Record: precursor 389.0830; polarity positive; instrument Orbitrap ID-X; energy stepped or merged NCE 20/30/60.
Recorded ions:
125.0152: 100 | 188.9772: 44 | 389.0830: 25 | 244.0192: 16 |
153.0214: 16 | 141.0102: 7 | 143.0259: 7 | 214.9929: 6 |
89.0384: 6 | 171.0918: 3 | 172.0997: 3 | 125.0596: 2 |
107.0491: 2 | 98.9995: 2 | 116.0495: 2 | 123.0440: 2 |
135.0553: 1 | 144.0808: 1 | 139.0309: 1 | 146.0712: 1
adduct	[M+H]+
formula	C18H17ClN4O2S
smiles	Cc1ccc(Cl)cc1S(=O)(=O)N1CC(n2cc(-c3ccccc3)nn2)C1
